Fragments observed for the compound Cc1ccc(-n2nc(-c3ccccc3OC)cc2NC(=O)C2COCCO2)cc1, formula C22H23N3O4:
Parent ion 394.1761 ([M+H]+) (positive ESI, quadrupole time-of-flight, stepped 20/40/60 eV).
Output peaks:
Abundant (over 30%): 394.1784 [C22H24N3O4+]. Less abundant (5 to 30%): 265.1220 280.1455 [C17H18N3O+] 291.1023 306.1247 [C18H16N3O2+] 366.1823 [C21H24N3O3+]. Low abundance (up to 5%): 133.0600 264.1153 [C16H14N3O+].
